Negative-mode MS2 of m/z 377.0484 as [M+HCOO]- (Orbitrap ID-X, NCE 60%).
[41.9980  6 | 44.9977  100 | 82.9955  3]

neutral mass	332.0499
candidate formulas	C15H13ClN4OS (+1.0 ppm), C8H12F3N4O5P (+1.4 ppm), C13H6F6N4 (+1.6 ppm), C10H18FO7PS (+2.1 ppm), C13H15ClFN2O3P (+2.7 ppm); 47 CHNOPSFCl formulas within 5 ppm
formula	C15H13ClN4OS
smiles	C(c1ccccc1Cl)n1cc(CNC(=O)c2cccs2)nn1
